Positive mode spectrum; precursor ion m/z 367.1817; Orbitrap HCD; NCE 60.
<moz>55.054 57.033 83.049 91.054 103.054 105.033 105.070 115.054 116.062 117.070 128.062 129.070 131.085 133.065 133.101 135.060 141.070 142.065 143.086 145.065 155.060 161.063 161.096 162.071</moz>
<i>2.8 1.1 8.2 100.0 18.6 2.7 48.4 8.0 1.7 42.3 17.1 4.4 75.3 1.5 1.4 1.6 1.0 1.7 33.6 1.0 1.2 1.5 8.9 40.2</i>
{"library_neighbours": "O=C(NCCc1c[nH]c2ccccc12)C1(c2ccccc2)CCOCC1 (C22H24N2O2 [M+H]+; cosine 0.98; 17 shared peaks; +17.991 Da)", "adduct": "[M+H]+", "formula": "C22H23FN2O2", "fragments": "131.085 C10H11+; 105.070 C8H9+; 91.054 C7H7+", "rdbe": "12", "groups": "amide; benzene ring; indole; aryl fluoride", "smiles": "O=C(NCCc1c[nH]c2ccc(F)cc12)C1(c2ccccc2)CCOCC1"}
